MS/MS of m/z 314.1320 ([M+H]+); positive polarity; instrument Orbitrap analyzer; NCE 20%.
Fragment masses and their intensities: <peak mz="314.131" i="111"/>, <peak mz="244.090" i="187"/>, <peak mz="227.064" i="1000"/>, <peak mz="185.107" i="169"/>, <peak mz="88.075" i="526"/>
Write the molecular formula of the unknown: C17H19N3OS. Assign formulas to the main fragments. 244.090 C13H14N3S+, 227.064 C13H11N2S+, 185.107 C12H13N2+, 88.075 C4H10NO+. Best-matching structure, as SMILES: CC(C)C(=O)NC(=S)Nc1ccc(Nc2ccccc2)cc1.
